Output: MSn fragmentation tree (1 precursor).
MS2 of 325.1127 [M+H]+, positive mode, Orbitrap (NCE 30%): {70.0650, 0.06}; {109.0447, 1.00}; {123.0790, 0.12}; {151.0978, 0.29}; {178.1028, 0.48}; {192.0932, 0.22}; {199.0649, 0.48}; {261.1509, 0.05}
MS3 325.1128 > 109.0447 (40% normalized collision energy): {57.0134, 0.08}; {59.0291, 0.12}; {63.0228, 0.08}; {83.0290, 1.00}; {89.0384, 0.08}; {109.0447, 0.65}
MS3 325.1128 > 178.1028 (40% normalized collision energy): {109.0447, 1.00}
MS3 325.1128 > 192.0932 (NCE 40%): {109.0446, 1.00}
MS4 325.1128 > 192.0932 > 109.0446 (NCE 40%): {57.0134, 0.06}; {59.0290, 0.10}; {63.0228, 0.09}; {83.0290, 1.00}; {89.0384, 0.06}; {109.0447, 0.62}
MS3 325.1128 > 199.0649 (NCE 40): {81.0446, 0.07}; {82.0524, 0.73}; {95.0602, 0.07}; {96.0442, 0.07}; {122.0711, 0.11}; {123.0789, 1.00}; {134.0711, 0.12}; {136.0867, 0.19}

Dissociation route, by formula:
C14H18FN4O2S+ -(C7H12N4O2S)-> C7H6F+
C14H18FN4O2S+ -(C7H7FO)-> C7H11N4OS+
- What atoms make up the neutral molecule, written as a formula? C14H17FN4O2S
- Which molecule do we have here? 3-{1-[(3-FLUOROPHENYL)METHANESULFONYL]PYRROLIDIN-2-YL}-5-METHYL-4H-1,2,4-TRIAZOLE
- What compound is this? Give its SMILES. Cc1nc(C2CCCN2S(=O)(=O)Cc2cccc(F)c2)n[nH]1
